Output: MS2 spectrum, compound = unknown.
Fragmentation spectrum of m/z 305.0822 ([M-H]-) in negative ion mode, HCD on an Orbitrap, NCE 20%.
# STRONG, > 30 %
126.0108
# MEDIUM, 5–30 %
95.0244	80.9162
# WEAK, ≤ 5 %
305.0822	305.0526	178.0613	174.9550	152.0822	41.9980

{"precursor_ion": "C14H14ClN4O2-", "formula": "C14H15ClN4O2", "smiles": "O=C(NCCCn1ncccc1=O)Nc1ccc(Cl)cc1"}
